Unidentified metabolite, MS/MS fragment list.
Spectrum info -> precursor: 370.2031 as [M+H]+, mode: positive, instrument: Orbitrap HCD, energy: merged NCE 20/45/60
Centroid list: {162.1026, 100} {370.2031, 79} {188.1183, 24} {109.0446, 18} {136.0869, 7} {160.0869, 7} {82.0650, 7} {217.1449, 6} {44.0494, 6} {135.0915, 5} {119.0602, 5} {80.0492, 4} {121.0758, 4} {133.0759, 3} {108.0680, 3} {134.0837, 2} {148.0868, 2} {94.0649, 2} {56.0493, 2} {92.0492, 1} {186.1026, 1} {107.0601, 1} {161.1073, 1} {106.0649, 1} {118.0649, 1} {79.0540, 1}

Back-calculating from [M+H]+, 370.2031 - 1.0073 yields a neutral mass of 369.1958 Da.
The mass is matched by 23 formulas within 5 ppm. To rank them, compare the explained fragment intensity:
C20H24FN5O -1.8 ppm, 100%
C17H25F2N5O2 -4.9 ppm, 100%
C23H23N5 +1.3 ppm, 92%
C15H27N7O2S +3.1 ppm, 92%
C22H28ClN3 -3.7 ppm, 89%
Fragments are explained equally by C20H24FN5O and C17H25F2N5O2; identified formula C20H24FN5O (-1.8 ppm, RDBE 11).
Consistent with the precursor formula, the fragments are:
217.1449 C12H17N4+, loss of C8H8FNO
188.1183 C11H14N3+, loss of C9H11FN2O
162.1026 C9H12N3+, loss of C11H13FN2O
160.0869 C9H10N3+, loss of C11H15FN2O
136.0869 C7H10N3+, loss of C13H15FN2O
109.0446 C7H6F+, loss of C13H19N5O; fluorobenzyl
82.0650 C5H8N+, loss of C15H17FN4O
The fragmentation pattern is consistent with O=C(CN1CCN(c2ccc(C3CC3)nn2)CC1)NCc1ccc(F)cc1, formula C20H24FN5O.
